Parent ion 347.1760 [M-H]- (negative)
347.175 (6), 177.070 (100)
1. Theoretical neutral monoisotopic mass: 348.1831
2. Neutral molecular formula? C14H28N4O4S
3. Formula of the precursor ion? C14H27N4O4S-
4. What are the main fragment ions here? 177.070 C6H13N2O2S-
5. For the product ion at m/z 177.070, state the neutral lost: C8H14N2O2
6. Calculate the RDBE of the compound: 3
7. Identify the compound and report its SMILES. CC(CN1CCOCC1)NC(=O)N1CCCC(NS(C)(=O)=O)C1
8. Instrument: Bruker timsTOF Pro 2
9. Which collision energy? 20 eV
10. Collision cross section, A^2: 179.0
